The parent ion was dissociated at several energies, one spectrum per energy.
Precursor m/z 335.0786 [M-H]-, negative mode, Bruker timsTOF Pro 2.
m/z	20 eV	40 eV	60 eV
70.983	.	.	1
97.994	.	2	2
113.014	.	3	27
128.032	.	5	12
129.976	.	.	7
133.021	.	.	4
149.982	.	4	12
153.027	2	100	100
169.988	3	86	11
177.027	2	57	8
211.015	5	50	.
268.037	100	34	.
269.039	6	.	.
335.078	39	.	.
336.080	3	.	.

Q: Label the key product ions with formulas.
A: 268.037 C11H8F2N3OS-, 211.015 C9H5F2N2S-, 128.032 C6H4F2N-
Q: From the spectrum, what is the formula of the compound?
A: C15H14F2N4OS
Q: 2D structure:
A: CC(CC#N)N(C)C(=O)c1csc(Nc2cc(F)cc(F)c2)n1
Q: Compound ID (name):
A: N-(1-cyanopropan-2-yl)-2-[(3,5-difluorophenyl)amino]-N-methyl-1,3-thiazole-4-carboxamide
